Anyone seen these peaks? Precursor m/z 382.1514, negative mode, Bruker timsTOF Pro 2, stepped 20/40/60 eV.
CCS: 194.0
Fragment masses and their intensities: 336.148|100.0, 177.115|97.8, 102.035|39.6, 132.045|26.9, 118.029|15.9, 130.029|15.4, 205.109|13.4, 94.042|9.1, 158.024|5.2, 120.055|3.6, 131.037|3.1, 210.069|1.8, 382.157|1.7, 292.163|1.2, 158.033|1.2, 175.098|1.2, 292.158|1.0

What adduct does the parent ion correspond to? [M+HCOO]-. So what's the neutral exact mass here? 337.1539. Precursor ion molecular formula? C19H20N5O4-. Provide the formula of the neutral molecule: C18H19N5O2. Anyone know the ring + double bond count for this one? 12. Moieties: amide, aniline nitrogen, nitrile, benzene ring, piperidine. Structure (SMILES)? N#Cc1ccc(OCC(=O)N2CCC(Nc3cccnn3)CC2)cc1. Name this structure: 4-(2-oxo-2-{4-[(pyridazin-3-yl)amino]piperidin-1-yl}ethoxy)benzonitrile.
